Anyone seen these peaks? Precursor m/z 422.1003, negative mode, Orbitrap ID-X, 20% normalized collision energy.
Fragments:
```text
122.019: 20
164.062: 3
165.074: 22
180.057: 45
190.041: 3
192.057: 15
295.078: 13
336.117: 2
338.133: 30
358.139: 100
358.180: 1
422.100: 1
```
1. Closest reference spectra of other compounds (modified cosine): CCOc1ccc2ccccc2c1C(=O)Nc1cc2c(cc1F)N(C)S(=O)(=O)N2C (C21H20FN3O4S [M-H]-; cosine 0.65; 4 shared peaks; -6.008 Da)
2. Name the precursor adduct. [M-H]-
3. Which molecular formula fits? C19H22FN3O3S2
4. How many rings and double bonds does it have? 10
5. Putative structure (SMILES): c1c(NC(=O)Cc2ccc(SC(C)C)cc2)c(F)cc2c1N(C)S(=O)(=O)N2C
